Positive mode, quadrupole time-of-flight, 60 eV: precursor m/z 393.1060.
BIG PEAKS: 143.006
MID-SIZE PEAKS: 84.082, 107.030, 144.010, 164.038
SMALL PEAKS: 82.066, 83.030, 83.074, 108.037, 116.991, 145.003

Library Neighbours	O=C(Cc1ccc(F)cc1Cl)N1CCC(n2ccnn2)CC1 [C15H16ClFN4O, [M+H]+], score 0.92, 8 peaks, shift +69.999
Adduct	[M+H]+
Formula	C16H22ClFN2O4S
Precursor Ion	C16H23ClFN2O4S+
Fragments	164.038 C5H10NO3S+, 143.006 C7H5ClF+, 108.037 C7H5F+, 107.030 C7H4F+, 84.082 C5H10N+
Smiles	N(C)(Cc1c(F)cccc1Cl)S(=O)(=O)N1CCCC(C(=O)OCC)C1
